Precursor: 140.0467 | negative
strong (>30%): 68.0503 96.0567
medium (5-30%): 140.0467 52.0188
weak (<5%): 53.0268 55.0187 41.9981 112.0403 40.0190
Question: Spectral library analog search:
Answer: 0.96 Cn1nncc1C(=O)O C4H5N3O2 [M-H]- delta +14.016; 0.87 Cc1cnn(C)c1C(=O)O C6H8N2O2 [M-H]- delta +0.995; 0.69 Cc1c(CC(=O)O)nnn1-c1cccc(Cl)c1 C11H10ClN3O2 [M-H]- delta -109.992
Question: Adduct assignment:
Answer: [M-H]-
Question: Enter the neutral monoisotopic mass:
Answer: 141.0538
Question: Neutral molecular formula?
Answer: C5H7N3O2
Question: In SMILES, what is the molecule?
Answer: Cc1nnn(C)c1C(=O)O
Question: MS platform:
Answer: Orbitrap ID-X
Question: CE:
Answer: stepped or merged NCE 15/20/60
